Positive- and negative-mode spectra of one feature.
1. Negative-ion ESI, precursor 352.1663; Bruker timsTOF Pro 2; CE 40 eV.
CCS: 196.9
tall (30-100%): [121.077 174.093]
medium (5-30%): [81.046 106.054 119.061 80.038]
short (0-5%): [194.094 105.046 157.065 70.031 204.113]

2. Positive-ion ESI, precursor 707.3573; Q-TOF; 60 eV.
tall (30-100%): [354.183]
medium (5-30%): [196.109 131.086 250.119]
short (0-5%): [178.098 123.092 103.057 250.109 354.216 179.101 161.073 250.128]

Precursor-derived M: 353.1736 from 352.1663 as [M-H]-; 353.1750 from 707.3573 as [2M+H]+.
Question: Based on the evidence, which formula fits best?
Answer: C20H23N3O3
Question: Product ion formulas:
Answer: from the [M-H]- precursor, 174.093 C11H12NO-; 121.077 C7H9N2-; 119.061 C7H7N2-; 106.054 C6H6N2-; 81.046 C4H5N2-
Question: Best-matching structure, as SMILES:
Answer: Cn1cncc1C1CN(C(=O)C2CC(c3ccccc3)C2)CC1C(=O)O
Question: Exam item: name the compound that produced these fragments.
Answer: (3RS,4RS)-4-(1-methyl-1H-imidazol-5-yl)-1-[(1s,3s)-3-phenylcyclobutanecarbonyl]pyrrolidine-3-carboxylic acid
